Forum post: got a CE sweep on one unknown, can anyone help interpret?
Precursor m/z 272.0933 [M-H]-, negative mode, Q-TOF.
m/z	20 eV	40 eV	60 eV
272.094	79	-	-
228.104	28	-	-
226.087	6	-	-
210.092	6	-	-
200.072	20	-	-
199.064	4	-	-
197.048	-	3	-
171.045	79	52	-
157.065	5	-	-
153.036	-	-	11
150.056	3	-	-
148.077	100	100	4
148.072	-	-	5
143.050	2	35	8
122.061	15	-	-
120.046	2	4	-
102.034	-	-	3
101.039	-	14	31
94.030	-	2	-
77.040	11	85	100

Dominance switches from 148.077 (C9H10NO-) to 77.040 (C6H5-) across the collision energy range.
FRAGMENTS: 228.104 C14H14NO2-, 200.072 C12H10NO2-, 171.045 C11H7O2-, 148.077 C9H10NO-, 143.050 C10H7O-, 122.061 C7H8NO-, 77.040 C6H5-
FORMULA: C15H15NO4
SMILES: CCN(Cc1ccoc1)C(=O)c1cccc(C(=O)O)c1
NAME: 3-{ethyl[(furan-3-yl)methyl]carbamoyl}benzoic acid
